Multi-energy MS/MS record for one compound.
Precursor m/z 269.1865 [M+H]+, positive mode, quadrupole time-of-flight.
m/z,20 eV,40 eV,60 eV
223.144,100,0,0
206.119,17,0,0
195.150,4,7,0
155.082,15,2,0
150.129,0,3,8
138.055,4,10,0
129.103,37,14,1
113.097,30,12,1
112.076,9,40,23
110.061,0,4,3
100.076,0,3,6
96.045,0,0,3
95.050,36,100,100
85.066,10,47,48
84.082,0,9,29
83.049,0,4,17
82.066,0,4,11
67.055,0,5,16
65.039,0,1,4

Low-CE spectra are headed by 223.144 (C12H19N2O2+); high-CE spectra are headed by 95.050 (C6H7O+).
- Which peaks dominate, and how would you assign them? 223.144 C12H19N2O2+, 206.119 C12H16NO2+, 155.082 C7H11N2O2+, 138.055 C7H8NO2+, 129.103 C6H13N2O+, 113.097 C7H13O+, 112.076 C6H10NO+, 95.050 C6H7O+
- Molecular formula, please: C14H24N2O3
- Suggested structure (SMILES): CCOC1(C(=O)N2CC(C)C(C(N)=O)C2)CCCC1
- State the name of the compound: (3S,4S)-1-(1-ethoxycyclopentanecarbonyl)-4-methylpyrrolidine-3-carboxamide
